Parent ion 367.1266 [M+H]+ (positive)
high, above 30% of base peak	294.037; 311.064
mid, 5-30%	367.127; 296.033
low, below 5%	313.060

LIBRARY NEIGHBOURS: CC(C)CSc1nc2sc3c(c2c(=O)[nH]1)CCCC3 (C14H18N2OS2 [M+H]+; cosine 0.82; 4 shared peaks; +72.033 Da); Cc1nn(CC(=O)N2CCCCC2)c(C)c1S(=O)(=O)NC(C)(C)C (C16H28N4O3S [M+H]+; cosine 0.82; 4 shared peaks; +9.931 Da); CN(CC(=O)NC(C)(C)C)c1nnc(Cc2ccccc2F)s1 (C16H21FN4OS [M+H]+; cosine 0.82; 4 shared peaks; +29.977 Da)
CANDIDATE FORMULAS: C9H19F4N6O3P (+0.2 ppm), C13H15FN8O4 (-1.9 ppm), C16H22N4O2S2 (+2.5 ppm), C16H22F3O4P (-4.0 ppm), C13H20F2N4O4S (+5.4 ppm); 116 CHNOPSFCl formulas within 10 ppm
FORMULA: C16H22N4O2S2
FRAGMENTS: 311.064 C12H15N4O2S2+; 294.037 C12H12N3O2S2+
SMILES: CCOc1ccccc1Nc1nnc(SCC(=O)NC(C)(C)C)s1
INSTRUMENT: Bruker timsTOF Pro 2
COLLISION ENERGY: 20 eV
CCS: 193.2
